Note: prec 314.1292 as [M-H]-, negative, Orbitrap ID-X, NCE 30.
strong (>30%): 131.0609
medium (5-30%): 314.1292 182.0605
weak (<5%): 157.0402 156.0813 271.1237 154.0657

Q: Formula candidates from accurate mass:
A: C12H21N5O3S (-0.1 ppm), C10H23FN3O5P (+1.7 ppm), C20H17N3O (-2.2 ppm), C12H19ClFN7 (-3.1 ppm); 17 CHNOPSFCl formulas within 5 ppm
Q: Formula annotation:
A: C20H17N3O
Q: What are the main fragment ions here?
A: 182.0605 C12H8NO-; 131.0609 C8H7N2-
Q: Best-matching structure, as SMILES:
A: O=C(CCc1ccc2ccccc2n1)Nc1cccc2cc[nH]c12
Q: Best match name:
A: N-(1H-indol-7-yl)-3-(quinolin-2-yl)propanamide
